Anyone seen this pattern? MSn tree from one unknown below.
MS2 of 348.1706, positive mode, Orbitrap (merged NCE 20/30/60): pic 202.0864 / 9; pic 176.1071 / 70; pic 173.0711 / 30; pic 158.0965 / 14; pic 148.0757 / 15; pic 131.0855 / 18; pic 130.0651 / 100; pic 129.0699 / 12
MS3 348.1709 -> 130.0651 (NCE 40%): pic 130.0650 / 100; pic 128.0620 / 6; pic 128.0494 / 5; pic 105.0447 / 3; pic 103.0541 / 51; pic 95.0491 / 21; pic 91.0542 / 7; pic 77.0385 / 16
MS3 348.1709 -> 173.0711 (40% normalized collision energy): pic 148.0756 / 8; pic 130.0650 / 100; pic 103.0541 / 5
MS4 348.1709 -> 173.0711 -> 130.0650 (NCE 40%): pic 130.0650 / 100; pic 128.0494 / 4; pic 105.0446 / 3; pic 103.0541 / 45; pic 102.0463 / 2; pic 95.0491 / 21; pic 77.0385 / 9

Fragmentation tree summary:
C21H22N3O2+ -(C12H14N2O2)-> C9H8N+
C21H22N3O2+ -(C11H13NO)-> C10H9N2O+ -(CHNO)-> C9H8N+
ADDUCT: [M+H]+
FORMULA: C21H21N3O2
SMILES: c12ccccc1COC21CCN(C(=O)NCc2cccc3cc[nH]c23)C1
